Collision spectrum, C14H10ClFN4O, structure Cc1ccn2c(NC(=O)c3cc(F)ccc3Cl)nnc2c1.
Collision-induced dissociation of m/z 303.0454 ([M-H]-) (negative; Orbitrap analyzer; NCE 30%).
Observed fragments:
173.0461, 100 | 303.0446, 24 | 128.9907, 14 | 130.0657, 4 |
267.0683, 2
